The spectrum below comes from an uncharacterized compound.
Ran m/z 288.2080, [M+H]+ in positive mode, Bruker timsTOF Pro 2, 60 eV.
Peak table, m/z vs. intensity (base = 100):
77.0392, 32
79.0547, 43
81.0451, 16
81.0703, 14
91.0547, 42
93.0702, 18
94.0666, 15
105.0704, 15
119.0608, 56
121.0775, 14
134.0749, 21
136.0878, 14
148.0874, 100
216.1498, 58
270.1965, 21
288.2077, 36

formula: C17H25N3O
groups: alcohol, aniline nitrogen, piperidine, pyrimidine
smiles: OC1CCC2(CC1)CCN(c1ccnc(C3CC3)n1)CC2
